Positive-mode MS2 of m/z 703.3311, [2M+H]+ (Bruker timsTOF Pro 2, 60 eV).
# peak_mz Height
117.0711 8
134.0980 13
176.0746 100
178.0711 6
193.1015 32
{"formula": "C17H25N3O3S", "fragments": "176.0746 C7H14NO2S+, 134.0980 C9H12N+, 117.0711 C9H9+", "rdbe": "7", "groups": "sulfonamide; urea; benzene ring; piperidine", "smiles": "CS(=O)(=O)N1CCC(CNC(=O)NC2Cc3ccccc3C2)CC1", "name": "3-(2,3-dihydro-1H-inden-2-yl)-1-[(1-methanesulfonylpiperidin-4-yl)methyl]urea"}
